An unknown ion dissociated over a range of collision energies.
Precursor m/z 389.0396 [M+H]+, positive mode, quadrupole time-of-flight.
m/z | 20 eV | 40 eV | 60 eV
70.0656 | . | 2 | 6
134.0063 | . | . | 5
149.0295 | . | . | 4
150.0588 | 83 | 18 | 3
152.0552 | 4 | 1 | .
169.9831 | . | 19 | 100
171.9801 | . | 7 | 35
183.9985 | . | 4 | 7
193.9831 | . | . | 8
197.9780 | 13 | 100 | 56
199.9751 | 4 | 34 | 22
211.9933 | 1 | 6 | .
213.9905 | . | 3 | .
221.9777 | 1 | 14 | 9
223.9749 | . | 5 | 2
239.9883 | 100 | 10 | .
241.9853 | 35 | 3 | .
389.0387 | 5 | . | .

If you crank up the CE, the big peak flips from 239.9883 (C10H7ClNO2S+) to 169.9831 (C7H5ClNS+).
Question: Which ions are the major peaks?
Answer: 239.9883 C10H7ClNO2S+, 221.9777 C10H5ClNOS+, 197.9780 C8H5ClNOS+, 169.9831 C7H5ClNS+, 150.0588 C5H12NO2S+
Question: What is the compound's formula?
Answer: C15H17ClN2O4S2
Question: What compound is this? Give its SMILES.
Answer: CN(C(=O)CC1Sc2ccc(Cl)cc2NC1=O)C1CCS(=O)(=O)C1
